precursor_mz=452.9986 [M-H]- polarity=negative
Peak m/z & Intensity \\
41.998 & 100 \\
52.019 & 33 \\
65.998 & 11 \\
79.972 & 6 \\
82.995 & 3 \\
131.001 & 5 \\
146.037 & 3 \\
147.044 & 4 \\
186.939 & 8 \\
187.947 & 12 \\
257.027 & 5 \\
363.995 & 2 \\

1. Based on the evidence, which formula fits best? C18H15ClN2O6S2
2. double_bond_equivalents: 12
3. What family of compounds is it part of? Organoheterocyclic compounds / Benzodioxoles
4. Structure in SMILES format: Cc1cc2c(cc1CC(=O)c1sccc1S(=O)(=O)Nc1onc(C)c1Cl)OCO2
5. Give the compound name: Sitaxsentan
6. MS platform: Orbitrap ID-X
7. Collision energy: NCE 60
